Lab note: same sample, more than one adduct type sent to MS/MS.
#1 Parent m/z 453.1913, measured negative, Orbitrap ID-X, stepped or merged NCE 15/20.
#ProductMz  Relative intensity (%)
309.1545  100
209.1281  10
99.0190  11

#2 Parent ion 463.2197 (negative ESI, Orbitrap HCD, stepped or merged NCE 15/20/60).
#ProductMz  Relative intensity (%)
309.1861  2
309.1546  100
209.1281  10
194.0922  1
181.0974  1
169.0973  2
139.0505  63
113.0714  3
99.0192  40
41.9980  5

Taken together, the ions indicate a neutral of 418.2219 from 453.1913 as [M+Cl]-; 418.2215 from 463.2197 as [M+HCOO]-.
- Give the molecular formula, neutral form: C21H30N4O5
- Peak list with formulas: from the [M+HCOO]- precursor, 41.9980 CNO-
- Resolved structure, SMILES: CC(C)CC(NC(=O)C1CCCN1C(=O)OCc1ccccc1)C(=O)NCC(N)=O
- What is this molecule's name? Z-Pro-leu-gly-NH2
